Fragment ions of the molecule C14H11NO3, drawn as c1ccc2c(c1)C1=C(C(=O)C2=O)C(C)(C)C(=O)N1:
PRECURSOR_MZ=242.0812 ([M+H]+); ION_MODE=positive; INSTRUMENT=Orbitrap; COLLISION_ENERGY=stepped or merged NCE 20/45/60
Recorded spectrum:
115.0543 : 0.054 C9H7+, 128.0621 : 0.046, 130.0289 : 0.048 C8H4NO+, 131.0856 : 0.024, 141.0700 : 0.138 C11H9+
143.0731 : 0.074 C10H9N+, 158.0603 : 0.161 C10H8NO+, 167.0732 : 0.165 C12H9N+, 168.0811 : 0.312 C12H10N+, 169.0651 : 0.101 C12H9O+
171.0682 : 0.034 C11H9NO+, 186.0916 : 0.873 C12H12NO+, 196.0761 : 0.152 C13H10NO+, 199.0632 : 0.037 C12H9NO2+, 214.0868 : 0.334 C13H12NO2+
242.0819 : 1.000 C14H12NO3+
